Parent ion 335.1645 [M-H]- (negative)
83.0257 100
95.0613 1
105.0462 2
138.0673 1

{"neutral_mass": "336.1710", "formula": "C15H21FN6O2", "rdbe": "8", "groups": "amide, tertiary amine, pyrrolidine, pyrazole", "smiles": "CCc1cc(C(=O)NCC2CC(F)CN2Cc2noc(C)n2)[nH]n1", "instrument": "Bruker timsTOF Pro 2", "collision_energy": "40 eV", "ccs": "178.3"}
